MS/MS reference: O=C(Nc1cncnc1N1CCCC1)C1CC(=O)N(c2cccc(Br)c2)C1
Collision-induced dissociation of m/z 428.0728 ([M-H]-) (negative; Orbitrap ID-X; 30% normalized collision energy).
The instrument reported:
# Major [>30%]
245.104
# Moderate [5-30%]
173.083,201.114
# Minor [<5%]
227.093
